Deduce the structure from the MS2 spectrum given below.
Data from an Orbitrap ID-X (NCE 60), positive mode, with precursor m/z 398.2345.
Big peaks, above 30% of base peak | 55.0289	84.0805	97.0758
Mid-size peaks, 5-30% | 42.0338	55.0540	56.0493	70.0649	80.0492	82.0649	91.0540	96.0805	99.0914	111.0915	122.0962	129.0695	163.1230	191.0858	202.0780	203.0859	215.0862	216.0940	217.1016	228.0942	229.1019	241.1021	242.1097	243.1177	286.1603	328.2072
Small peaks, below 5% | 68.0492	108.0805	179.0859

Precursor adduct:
[M+H]+
Elemental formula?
C25H27N5
Assigned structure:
C1=Cc2ccccc2C(=C2CCN(CCCCc3nn[nH]n3)CC2)c2ccccc21
Chemical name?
AT-56
